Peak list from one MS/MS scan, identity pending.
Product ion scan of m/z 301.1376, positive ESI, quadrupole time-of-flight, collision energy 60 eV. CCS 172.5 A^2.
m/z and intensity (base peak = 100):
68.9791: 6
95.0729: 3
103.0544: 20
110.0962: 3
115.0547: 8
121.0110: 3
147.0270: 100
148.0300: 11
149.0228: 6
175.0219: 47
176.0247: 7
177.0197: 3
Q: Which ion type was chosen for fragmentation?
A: [M+H]+
Q: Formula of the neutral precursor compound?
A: C17H20N2OS
Q: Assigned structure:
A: C1CN(C2CC2)CC1NC(=O)c1sc2ccccc2c1C
